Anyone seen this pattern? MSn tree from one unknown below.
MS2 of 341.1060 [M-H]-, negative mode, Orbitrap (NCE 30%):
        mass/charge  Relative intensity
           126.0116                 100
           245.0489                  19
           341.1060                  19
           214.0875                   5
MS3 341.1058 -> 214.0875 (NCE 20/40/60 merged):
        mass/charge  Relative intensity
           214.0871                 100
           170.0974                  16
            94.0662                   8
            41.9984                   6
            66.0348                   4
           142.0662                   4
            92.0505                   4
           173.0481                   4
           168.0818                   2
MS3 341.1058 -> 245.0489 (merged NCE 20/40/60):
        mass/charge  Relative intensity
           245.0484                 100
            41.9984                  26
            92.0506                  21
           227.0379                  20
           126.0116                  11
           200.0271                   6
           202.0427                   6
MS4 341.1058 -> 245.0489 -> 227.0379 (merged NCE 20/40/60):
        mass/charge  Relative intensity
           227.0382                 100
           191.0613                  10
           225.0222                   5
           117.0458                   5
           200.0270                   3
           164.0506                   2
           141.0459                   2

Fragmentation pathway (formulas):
C19H18ClN2O2- -(C6H6ClN)-> C13H12NO2-
C19H18ClN2O2- -(C6H8O)-> C13H10ClN2O- -(H2O)-> C13H8ClN2-
Q: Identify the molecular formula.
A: C19H19ClN2O2
Q: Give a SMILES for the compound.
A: O=C(Nc1ccc(Cl)cc1)c1ccccc1NC(=O)C1CCCC1
